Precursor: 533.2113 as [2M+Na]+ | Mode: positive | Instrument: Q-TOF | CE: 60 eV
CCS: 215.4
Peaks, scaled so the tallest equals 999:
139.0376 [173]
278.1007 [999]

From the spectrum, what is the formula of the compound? C12H17NO5. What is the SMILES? O=C(O)C1CC2OCCC2N1C(=O)C1CCCO1.
